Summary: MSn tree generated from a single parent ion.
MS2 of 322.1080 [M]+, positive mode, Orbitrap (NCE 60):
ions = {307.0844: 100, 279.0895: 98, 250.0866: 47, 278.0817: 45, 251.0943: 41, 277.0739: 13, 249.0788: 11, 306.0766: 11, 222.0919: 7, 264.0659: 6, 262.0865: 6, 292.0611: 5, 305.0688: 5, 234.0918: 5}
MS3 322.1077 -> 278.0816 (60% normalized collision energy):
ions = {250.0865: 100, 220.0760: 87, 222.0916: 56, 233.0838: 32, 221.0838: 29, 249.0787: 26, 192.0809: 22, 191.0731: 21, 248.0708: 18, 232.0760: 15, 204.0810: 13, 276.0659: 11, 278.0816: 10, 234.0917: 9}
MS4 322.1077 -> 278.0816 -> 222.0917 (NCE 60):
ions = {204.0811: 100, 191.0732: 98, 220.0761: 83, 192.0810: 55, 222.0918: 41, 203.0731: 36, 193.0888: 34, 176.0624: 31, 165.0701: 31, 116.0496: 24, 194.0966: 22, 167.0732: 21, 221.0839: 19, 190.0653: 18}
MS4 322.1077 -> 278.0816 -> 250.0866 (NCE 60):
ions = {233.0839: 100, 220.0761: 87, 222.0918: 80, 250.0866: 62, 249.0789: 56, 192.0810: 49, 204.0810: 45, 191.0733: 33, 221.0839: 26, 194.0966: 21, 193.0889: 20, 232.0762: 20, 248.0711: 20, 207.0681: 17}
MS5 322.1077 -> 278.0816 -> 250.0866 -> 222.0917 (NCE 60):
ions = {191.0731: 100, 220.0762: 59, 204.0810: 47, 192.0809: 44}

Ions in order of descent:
C19H16NO4+ -(C2H4O)-> C17H12NO3+ -(C2O2)-> C15H12NO+
C19H16NO4+ -(C2H4O)-> C17H12NO3+ -(CO)-> C16H12NO2+ -(CO)-> C15H12NO+
1. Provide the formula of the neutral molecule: C19H16NO4+
2. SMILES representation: COc1cc2c(cc1O)CC[n+]1cc3c4c(ccc3cc1-2)OCO4
3. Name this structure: Groenlandicine
4. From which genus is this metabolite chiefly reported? Coptis
